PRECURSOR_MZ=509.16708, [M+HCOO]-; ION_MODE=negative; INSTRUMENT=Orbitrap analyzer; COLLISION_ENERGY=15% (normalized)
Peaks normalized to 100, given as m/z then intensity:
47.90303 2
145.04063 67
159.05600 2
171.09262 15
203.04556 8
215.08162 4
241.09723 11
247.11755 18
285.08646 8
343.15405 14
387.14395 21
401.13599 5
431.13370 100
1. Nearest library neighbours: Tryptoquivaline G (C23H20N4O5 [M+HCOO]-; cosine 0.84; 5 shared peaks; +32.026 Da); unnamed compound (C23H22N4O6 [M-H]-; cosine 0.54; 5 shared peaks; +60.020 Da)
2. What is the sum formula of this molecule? C24H24N4O6
3. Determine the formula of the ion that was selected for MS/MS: C25H25N4O8-
4. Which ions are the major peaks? 431.13370 C23H19N4O5-; 171.09262 C11H11N2-; 145.04063 C8H5N2O-
5. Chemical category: Organic acids and derivatives > Carboxylic acids and derivatives > Amino acids, peptides, and analogues
6. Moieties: ester; lactam; alcohol; methoxy; benzene ring; pyrimidine
7. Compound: Tryptoquivaline R
8. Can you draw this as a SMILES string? COC(=O)C(CC1(O)c2ccccc2N2C(=O)C(C)(C)N(O)C21)n1cnc2ccccc2c1=O
